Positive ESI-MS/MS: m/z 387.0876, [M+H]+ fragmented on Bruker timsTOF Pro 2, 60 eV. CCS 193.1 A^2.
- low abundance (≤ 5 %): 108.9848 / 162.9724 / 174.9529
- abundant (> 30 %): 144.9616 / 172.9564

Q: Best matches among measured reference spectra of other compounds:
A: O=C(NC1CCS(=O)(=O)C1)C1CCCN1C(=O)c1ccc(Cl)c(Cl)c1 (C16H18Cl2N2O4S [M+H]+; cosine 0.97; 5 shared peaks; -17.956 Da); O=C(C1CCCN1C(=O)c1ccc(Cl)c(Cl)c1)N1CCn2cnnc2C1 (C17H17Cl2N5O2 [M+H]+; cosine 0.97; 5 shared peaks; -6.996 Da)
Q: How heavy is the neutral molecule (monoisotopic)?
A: 386.0800
Q: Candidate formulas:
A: C17H20Cl2N2O4 (+0.8 ppm), C16H12ClFN8O (-0.9 ppm), C10H18F4N2O7S (+8.4 ppm); 191 CHNOPSFCl formulas within 10 ppm
Q: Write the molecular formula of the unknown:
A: C17H20Cl2N2O4
Q: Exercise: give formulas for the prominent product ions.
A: 172.9564 C7H3Cl2O+, 144.9616 C6H3Cl2+, 108.9848 C6H2Cl+
Q: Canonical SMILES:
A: CCC(CNC(=O)C1CCCN1C(=O)c1cc(Cl)cc(Cl)c1)C(=O)O
Q: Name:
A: 2-({[1-(3,5-dichlorobenzoyl)pyrrolidin-2-yl]formamido}methyl)butanoic acid
